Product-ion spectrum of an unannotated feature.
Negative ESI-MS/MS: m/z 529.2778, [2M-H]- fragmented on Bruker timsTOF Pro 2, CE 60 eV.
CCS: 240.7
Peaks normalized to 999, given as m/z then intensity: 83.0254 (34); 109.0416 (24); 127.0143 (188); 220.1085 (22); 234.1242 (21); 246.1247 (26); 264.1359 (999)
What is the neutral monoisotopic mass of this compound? 265.1426
Calculated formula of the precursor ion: C26H37N6O6-
Annotate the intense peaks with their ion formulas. 264.1359 C13H18N3O3-; 83.0254 C3H3N2O-
Can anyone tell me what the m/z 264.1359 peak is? C13H18N3O3-
From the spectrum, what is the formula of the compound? C13H19N3O3
RDBE: 6
List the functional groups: amide; morpholine; pyrazole
Structure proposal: O=C(c1cc(=O)[nH][nH]1)N1CCOC2(CCCCC2)C1
